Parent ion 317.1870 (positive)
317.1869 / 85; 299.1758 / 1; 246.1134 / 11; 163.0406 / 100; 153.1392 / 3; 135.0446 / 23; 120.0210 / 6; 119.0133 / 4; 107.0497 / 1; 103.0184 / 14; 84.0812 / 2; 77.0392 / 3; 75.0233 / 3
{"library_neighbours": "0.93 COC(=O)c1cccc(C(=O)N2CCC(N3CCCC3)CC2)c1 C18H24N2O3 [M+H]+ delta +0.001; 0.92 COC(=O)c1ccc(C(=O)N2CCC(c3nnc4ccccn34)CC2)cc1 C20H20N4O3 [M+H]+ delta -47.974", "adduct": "[M+H]+", "formula": "C18H24N2O3", "diagnostic_ions": "77.0392 = phenyl", "smiles": "COC(=O)c1ccc(C(=O)N2CCC(N3CCCC3)CC2)cc1", "name": "methyl 4-[4-(pyrrolidin-1-yl)piperidine-1-carbonyl]benzoate", "instrument": "Bruker timsTOF Pro 2", "collision_energy": "20/40/60 eV combined", "ccs": "178.0"}
